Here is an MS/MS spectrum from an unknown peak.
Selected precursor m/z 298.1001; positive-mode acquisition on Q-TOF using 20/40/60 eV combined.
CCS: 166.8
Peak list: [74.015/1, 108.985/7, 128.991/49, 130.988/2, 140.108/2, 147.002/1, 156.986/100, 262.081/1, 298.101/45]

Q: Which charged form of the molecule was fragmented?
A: [M+H]+
Q: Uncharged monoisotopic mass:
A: 297.0932
Q: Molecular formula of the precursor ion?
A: C15H18ClFNO2+
Q: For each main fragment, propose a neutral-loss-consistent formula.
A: 156.986 C7H3ClFO+; 128.991 C6H3ClF+
Q: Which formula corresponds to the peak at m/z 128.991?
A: C6H3ClF+
Q: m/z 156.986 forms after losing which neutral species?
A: C8H15NO
Q: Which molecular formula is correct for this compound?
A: C15H17ClFNO2
Q: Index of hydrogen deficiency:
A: 7
Q: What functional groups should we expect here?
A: amide; alcohol; benzene ring; piperidine; aryl fluoride; aryl chloride
Q: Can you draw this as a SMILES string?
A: O=C(c1cc(Cl)ccc1F)N1CCC(C2(O)CC2)CC1
Q: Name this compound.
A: 1-[1-(5-chloro-2-fluorobenzoyl)piperidin-4-yl]cyclopropan-1-ol
